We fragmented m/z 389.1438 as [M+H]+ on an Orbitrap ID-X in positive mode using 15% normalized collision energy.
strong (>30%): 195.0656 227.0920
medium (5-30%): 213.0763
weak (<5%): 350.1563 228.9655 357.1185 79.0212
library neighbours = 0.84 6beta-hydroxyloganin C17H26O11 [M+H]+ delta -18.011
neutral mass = 388.1369
candidate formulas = C17H24O10 (-1.1 ppm), C22H20N4OS (+1.9 ppm), C19H18F6N2 (-2.3 ppm), C27H17FN2 (-2.7 ppm), C19H18F2N4O3 (+4.7 ppm); 63 CHNOPSFCl formulas within 5 ppm
formula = C17H24O10
fragments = 227.0920 C11H15O5+; 213.0763 C10H13O5+; 195.0656 C10H11O4+
np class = Terpenoids > Monoterpenoids
smiles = COC(=O)C1=COC(OC2OC(CO)C(O)C(O)C2O)C2C(C)CC(=O)C12
name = Verbenalin
